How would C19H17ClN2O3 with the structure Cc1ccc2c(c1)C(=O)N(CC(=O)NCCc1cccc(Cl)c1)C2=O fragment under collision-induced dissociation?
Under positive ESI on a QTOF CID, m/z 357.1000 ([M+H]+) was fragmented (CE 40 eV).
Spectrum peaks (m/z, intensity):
MZ  norm. int.
103.055  3
139.031  10
147.045  5
174.055  100
